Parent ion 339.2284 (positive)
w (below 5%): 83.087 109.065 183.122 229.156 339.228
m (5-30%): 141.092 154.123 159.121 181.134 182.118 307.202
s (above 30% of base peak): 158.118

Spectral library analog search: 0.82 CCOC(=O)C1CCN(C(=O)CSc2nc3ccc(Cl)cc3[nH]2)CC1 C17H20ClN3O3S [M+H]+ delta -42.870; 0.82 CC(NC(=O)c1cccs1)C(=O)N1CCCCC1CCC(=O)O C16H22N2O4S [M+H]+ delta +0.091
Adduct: [M+H]+
Monoisotopic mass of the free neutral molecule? 338.2206
Possible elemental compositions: C18H30N2O4 (+1.7 ppm), C19H26N6 (-2.3 ppm), C21H29F3 (-3.0 ppm), C17H35ClO4 (-3.7 ppm), C14H26N8O2 (+9.6 ppm); 23 CHNOPSFCl formulas within 10 ppm
What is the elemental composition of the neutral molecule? C18H30N2O4
Assign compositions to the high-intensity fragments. 307.202 C17H27N2O3+, 229.156 C11H21N2O3+, 182.118 C10H16NO2+, 181.134 C10H17N2O+, 158.118 C8H16NO2+, 154.123 C9H16NO+, 141.092 C8H13O2+, 109.065 C7H9O+
Which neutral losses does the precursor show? CH4O (methanol) to 307.202
What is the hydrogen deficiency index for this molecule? 5
Top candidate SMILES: COC(=O)CC1(NC(=O)C(C)NC(=O)C2CCCCC2)CCCC1
MS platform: Bruker timsTOF Pro 2
Collision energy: 20 eV
Collision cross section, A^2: 186.9
